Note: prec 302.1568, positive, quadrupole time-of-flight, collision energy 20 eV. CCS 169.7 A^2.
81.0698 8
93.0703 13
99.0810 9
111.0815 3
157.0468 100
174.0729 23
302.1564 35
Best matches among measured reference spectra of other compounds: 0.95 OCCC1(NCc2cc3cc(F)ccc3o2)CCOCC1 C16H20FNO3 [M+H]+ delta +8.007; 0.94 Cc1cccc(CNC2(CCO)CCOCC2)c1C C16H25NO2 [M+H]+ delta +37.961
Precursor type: [M+H]+
Possible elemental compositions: C15H21F2NO3 (+1.9 ppm), C9H23N3O8 (+3.3 ppm), C8H18F3N7O2 (+7.0 ppm), C10H24FN3O4S (+7.9 ppm); 23 CHNOPSFCl formulas within 10 ppm
Give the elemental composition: C15H21F2NO3
In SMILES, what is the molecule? OCCC1(NCc2ccc(OC(F)F)cc2)CCOCC1
